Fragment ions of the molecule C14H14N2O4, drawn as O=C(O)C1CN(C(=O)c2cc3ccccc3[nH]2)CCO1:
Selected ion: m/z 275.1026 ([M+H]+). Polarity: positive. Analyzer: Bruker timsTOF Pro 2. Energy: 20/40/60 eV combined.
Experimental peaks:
{86.061, 5}, {89.039, 27}, {116.050, 20}, {130.051, 9}, {144.045, 100}, {158.046, 2}, {275.104, 4}
